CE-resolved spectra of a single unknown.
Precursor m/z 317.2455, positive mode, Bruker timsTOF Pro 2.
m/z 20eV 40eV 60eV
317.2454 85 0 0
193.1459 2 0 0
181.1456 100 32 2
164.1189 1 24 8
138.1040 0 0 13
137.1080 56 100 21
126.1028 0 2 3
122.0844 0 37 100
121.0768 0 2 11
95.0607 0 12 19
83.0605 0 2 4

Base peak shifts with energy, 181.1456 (C9H17N4+) first, then 122.0844 (C7H10N2+) at the top of the ramp.
ADDUCT: [M+H]+
FRAGMENTS: 181.1456 C9H17N4+, 164.1189 C9H14N3+, 138.1040 C7H12N3+, 137.1080 C8H13N2+, 122.0844 C7H10N2+, 121.0768 C7H9N2+, 95.0607 C5H7N2+
FORMULA: C17H28N6
SMILES: C1C(NCc2c[nH]nc2C(C)(C)C)CCc2nc(C(C)C)nn21
NAME: N-[(3-tert-butyl-1H-pyrazol-4-yl)methyl]-2-(propan-2-yl)-5H,6H,7H,8H-[1,2,4]triazolo[1,5-a]pyridin-6-amine
